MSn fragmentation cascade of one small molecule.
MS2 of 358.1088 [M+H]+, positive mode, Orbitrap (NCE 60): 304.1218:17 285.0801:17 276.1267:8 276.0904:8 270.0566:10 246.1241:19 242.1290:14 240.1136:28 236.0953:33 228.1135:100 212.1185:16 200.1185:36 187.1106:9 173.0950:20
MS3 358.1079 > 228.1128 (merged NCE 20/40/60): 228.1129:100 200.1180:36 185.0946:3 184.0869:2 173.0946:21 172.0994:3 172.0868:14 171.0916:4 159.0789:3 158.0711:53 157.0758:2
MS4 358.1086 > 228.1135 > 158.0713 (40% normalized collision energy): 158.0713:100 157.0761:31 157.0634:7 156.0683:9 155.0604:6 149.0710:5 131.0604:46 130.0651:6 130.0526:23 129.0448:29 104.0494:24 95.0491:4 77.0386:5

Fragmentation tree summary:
C16H22Cl2N3O2+ -(C3H8Cl2O)-> C13H14N3O+
formula	C16H21Cl2N3O2
class	Organoheterocyclic compounds / Benzimidazoles
smiles	Cn1c(CCCC(=O)O)nc2cc(N(CCCl)CCCl)ccc21
name	Bendamustine
